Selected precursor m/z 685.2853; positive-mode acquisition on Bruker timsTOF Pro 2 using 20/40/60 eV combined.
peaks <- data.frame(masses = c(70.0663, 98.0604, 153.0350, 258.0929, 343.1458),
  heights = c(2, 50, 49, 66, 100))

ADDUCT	[2M+H]+
FORMULA	C19H19FN2O3
PRECURSOR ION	C38H39F2N4O6+
FRAGMENTS	343.1458 C19H20FN2O3+; 258.0929 C15H13FNO2+; 98.0604 C5H8NO+
DIAGNOSTIC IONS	70.0663 = pyrrolinium (proline/pyrrolidine immonium)
SMILES	COc1cc(C(=O)Nc2ccc(CN3CCCC3=O)cc2)ccc1F
